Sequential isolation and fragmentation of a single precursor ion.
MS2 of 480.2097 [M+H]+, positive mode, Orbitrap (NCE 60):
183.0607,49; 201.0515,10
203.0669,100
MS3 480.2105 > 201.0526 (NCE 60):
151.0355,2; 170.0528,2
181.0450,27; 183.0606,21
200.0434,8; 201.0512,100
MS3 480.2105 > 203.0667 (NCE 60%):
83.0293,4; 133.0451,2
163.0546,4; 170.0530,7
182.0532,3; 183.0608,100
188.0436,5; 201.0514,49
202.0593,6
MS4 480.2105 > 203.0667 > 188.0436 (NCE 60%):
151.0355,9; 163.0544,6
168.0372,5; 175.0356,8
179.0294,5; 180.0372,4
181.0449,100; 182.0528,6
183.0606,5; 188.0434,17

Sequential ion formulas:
C27H28F2N3O3+ -(C14H19N3O3)-> C13H9F2+ -(CH3)-> C12H6F2+
Question: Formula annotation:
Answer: C27H27F2N3O3
Question: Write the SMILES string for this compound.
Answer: O=C(O)C(Cc1ccccc1)NC(=O)N1CCN(C(c2ccc(F)cc2)c2ccc(F)cc2)CC1
